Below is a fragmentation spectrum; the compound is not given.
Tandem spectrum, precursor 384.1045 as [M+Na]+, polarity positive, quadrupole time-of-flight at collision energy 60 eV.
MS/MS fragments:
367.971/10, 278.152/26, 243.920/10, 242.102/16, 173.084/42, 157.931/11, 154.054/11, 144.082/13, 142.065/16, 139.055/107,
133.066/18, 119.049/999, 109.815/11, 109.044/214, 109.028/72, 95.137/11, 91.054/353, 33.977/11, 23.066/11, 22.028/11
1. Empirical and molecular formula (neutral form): C19H20FNO3S
2. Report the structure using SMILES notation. Cc1ccc(C(=O)N(Cc2ccccc2F)C2CCS(=O)(=O)C2)cc1
3. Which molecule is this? N-(1,1-dioxo-1lambda6-thiolan-3-yl)-N-[(2-fluorophenyl)methyl]-4-methylbenzamide
